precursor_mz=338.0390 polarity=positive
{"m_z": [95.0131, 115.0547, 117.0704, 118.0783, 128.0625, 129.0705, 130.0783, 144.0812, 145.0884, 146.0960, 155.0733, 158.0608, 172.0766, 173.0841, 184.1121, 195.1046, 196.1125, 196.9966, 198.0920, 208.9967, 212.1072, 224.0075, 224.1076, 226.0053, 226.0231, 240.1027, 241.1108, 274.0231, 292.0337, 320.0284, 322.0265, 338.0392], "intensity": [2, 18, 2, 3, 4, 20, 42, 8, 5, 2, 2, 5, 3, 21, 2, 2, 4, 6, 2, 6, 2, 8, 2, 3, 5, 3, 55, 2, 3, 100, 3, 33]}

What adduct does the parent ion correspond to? [M+H]+. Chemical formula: C15H16BrNO3. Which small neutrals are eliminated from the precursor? H2O (water) to 320.0284. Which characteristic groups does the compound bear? carboxylic acid; amide; benzene ring; aryl bromide. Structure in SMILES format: Cc1cc(Br)c2c(c1)CN(C(=O)C1CC1C(=O)O)CC2. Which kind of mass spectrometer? Bruker timsTOF Pro 2. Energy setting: 20/40/60 eV combined. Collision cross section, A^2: 172.0.
